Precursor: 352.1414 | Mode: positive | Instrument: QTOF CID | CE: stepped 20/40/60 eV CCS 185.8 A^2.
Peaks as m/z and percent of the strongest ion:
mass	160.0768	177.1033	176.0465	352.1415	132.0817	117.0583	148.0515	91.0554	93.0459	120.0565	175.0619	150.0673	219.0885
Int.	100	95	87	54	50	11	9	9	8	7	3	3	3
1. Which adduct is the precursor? [M+H]+
2. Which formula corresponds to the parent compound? C18H17N5O3
3. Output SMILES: Cn1ncc2c(O)c(C(=O)NCCN3C(=O)Cc4ccccc43)cnc21
